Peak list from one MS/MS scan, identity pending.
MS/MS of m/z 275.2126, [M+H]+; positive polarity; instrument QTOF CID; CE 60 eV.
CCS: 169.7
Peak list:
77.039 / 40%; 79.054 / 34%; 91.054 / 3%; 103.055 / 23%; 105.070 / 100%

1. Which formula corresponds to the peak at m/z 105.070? C8H9+
2. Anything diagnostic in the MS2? 77.039 = phenyl
3. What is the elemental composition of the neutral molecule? C17H26N2O
4. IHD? 6
5. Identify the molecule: 2-({[1-(3-methylphenyl)cyclohexyl]methyl}amino)propanamide
6. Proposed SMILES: Cc1cccc(C2(CNC(C)C(N)=O)CCCCC2)c1
